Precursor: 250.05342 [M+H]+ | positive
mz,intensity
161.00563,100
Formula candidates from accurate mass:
C10H5F2N5O (-0.3 ppm), C6H10F3NO6 (+0.5 ppm), C12H11NO3S (+0.7 ppm), C12H9ClFN3 (-3.1 ppm), C13H4FN5 (+4.3 ppm); 11 CHNOPSFCl formulas within 5 ppm
What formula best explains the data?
C12H11NO3S
Can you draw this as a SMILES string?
CC(NC(=O)c1ccc2sccc2c1)C(=O)O
MS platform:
Orbitrap ID-X
Energy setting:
NCE 15%
